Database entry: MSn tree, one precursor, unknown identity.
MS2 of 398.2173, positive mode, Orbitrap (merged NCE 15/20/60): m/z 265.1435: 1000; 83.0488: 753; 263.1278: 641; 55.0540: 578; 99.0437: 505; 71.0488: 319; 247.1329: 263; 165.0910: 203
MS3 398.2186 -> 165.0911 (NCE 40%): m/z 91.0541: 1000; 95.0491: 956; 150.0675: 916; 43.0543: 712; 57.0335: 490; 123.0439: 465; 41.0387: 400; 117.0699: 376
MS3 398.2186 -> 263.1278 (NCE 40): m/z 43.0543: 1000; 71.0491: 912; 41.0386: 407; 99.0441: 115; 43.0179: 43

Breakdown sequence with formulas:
C20H32NO7+ -(C10H19NO5)-> C10H13O2+
C20H32NO7+ -(C5H13NO3)-> C15H19O4+
Q: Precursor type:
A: [M+NH4]+
Q: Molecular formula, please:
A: C20H28O7
Q: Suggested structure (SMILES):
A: CC=C(C)C(=O)OC1C=C(CO)C(=O)C(OC(=O)C(C)=CCO)C1C(C)C
